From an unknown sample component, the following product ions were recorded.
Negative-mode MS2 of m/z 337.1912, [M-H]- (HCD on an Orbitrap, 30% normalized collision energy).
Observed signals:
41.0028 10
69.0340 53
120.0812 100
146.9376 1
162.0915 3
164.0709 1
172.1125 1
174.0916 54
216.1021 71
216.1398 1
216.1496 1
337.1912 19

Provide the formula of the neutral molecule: C21H26N2O2
Please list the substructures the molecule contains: amide, benzene ring
Resolved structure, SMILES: c1c(NC(=O)CCCC(=O)Nc2ccc(C)c(C)c2)ccc(C)c1C
